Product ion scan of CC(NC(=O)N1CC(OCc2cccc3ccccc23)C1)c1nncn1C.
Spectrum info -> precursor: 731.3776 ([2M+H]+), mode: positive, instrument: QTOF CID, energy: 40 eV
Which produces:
(110.071,0.086)
(141.068,0.093)
(153.078,0.539)
(154.075,0.020)
(155.086,0.149)
(167.087,0.093)
(184.110,0.028)
(196.114,0.090)
(214.123,1.000)
(366.192,0.309)
